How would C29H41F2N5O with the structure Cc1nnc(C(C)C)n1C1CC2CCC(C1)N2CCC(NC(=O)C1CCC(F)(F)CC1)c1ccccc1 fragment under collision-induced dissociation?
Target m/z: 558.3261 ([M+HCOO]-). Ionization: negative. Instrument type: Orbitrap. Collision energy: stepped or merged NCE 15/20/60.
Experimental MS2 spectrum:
(124.0873,999)
(512.3182,802)
(44.9976,317)
(558.3241,107)
(52.0187,96)
(492.3104,47)
(102.0344,21)
